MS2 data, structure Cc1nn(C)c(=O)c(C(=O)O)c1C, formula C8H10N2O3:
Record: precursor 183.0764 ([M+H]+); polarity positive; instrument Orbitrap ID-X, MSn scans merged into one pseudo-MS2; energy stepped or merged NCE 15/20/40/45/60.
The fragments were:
strong (>30%): 183.0764
medium (5-30%): 42.0338 53.0385 56.0493 80.0493 108.0442 136.0392 165.0658
